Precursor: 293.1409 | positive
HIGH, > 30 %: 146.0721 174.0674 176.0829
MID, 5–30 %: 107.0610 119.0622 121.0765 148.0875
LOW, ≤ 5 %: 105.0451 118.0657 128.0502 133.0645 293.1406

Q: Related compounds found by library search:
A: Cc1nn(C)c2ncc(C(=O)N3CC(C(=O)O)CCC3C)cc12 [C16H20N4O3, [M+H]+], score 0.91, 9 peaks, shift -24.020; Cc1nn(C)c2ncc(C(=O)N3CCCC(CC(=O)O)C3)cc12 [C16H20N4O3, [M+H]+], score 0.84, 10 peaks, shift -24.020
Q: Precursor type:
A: [M+H]+
Q: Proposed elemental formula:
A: C17H16N4O
Q: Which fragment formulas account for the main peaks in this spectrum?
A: 176.0829 C9H10N3O+, 174.0674 C9H8N3O+, 148.0875 C8H10N3+, 146.0721 C8H8N3+, 118.0657 C8H8N+
Q: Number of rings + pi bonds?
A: 12
Q: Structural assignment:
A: n1(C)nc(C)c2cc(C(=O)N3CCc4ccccc43)cnc21
Q: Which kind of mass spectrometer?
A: Bruker timsTOF Pro 2
Q: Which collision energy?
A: 40 eV
